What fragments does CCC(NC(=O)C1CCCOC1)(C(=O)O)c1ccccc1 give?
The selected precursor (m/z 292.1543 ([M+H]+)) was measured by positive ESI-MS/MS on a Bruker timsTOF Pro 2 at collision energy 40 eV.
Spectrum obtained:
MZ = 134.0967 | rel_int = 100
MZ = 107.0497 | rel_int = 47
MZ = 117.0700 | rel_int = 25
MZ = 91.0545 | rel_int = 20
MZ = 85.0650 | rel_int = 17
MZ = 79.0541 | rel_int = 17
MZ = 135.0808 | rel_int = 13
MZ = 113.0600 | rel_int = 8
MZ = 115.0546 | rel_int = 7
MZ = 77.0388 | rel_int = 4
MZ = 163.0759 | rel_int = 3
